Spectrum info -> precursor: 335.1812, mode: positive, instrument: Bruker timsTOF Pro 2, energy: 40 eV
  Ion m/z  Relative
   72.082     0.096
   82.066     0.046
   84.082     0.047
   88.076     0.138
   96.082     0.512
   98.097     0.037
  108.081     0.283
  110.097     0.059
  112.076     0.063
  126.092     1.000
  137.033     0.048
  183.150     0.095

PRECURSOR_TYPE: [M+H]+
Ion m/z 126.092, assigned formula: C7H12NO+
Substructure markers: 84.082 = tetrahydropyridinium (piperidine type)
Which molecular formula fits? C13H21F3N6O
Molecular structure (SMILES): CCN1CCC2OCCN(Cc3nnnn3CC(F)(F)F)C2C1
